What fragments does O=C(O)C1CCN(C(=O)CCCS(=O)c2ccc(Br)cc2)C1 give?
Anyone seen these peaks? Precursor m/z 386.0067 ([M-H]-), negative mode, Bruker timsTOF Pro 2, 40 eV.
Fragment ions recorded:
-----
78.9189 0.195 Br-
112.0411 0.102 C5H6NO2-
114.0565 1.000 C5H8NO2-
202.9162 0.086 C6H4BrOS-
-----
